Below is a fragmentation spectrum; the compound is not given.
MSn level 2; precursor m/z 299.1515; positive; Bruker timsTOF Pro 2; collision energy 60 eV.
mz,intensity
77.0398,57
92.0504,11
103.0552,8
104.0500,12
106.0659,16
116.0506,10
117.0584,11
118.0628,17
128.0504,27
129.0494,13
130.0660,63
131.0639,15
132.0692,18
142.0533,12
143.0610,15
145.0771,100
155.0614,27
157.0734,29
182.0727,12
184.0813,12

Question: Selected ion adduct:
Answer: [M+H]+
Question: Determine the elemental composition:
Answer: C16H18N4O2
Question: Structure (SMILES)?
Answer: n1c(C#N)c(C)c(NC(=O)COC(C)C)n1-c1ccccc1
